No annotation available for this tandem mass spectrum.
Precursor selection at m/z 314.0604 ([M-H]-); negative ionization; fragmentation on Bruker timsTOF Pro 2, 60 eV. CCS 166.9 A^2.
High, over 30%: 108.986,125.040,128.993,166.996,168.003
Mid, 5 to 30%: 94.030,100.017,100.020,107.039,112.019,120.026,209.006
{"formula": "C14H15ClFNO4", "smiles": "COC(=O)C(NC(=O)C1CCOC1)c1ccc(Cl)c(F)c1", "name": "methyl 2-(4-chloro-3-fluorophenyl)-2-[(oxolan-3-yl)formamido]acetate"}
